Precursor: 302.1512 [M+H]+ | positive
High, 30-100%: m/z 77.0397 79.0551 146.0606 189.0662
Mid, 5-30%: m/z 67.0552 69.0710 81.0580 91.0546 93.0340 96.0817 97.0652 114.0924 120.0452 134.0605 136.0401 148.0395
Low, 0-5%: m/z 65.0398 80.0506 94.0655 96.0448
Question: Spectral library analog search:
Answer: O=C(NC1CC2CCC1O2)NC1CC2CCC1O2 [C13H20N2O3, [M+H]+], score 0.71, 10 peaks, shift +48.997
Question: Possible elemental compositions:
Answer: C14H24NO4P (-1.2 ppm), C9H19N9OS (+2.0 ppm), C16H19N3O3 (+4.3 ppm); 29 CHNOPSFCl formulas within 10 ppm
Question: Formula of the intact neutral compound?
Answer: C16H19N3O3
Question: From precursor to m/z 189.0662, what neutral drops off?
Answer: C6H11NO
Question: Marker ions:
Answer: 77.0397 = phenyl
Question: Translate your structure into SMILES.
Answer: O=C(NCCc1noc2ccccc12)N1CC2C(CO)C2C1
Question: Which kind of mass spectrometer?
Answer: Bruker timsTOF Pro 2
Question: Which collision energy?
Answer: 40 eV
